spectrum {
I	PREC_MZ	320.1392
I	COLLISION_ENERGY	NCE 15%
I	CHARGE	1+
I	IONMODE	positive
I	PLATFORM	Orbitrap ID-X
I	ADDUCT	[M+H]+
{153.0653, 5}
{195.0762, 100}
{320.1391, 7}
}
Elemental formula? C16H18FN3O3. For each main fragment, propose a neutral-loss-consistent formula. 195.0762 C9H11N2O3+, 153.0653 C7H9N2O2+. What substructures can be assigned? amide, benzene ring, pyrimidine, aryl fluoride. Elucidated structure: Cc1ccc(NC(=O)CCc2c(C)[nH]c(=O)n(C)c2=O)cc1F.
